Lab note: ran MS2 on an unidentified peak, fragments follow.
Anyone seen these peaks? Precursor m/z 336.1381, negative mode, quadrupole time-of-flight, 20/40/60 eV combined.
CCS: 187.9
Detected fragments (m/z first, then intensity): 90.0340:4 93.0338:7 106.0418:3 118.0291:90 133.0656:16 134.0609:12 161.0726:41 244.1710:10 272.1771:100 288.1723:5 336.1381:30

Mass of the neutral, [M-H]- basis: 336.1381 + 1.0073 = 337.1454 Da
49 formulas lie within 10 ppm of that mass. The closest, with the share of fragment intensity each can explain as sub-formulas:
C10H24N7O2PS +1.2 ppm, 100%
C16H23N3O3S -1.9 ppm, 100%
C9H20FN9O2S +2.7 ppm, 100%
Tie-break: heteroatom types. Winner C16H23N3O3S (-1.9 ppm, RDBE 7); runner-up C10H24N7O2PS needs more element kinds.
Fragment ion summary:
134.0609 C8H8NO-, loss of C8H14N2O2S
118.0291 C7H4NO-, loss of C9H18N2O2S
90.0340 C6H4N-, loss of C10H18N2O3S
Assigned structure c12ccccc1onc2CS(=O)(=O)NCC1(N)CCCCCC1; molecular formula C16H23N3O3S.
